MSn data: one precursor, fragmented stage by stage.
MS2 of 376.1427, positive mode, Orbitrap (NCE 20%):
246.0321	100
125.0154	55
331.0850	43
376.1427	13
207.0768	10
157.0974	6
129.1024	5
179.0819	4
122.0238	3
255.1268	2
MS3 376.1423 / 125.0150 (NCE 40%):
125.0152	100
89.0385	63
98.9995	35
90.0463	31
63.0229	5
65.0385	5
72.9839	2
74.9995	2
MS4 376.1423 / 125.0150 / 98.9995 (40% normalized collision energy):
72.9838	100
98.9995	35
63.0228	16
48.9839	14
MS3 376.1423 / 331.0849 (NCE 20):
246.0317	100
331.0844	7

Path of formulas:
C19H23ClN3O3+, minus C12H17N3O3 gives C7H6Cl+, minus C2H2 gives C5H4Cl+
C19H23ClN3O3+, minus C2H7N gives C17H16ClN2O3+
adduct: [M+H]+
formula: C19H22ClN3O3
smiles: CCN(CC(=O)N(C)C)C(=O)c1ccc(=O)n(Cc2ccccc2Cl)c1
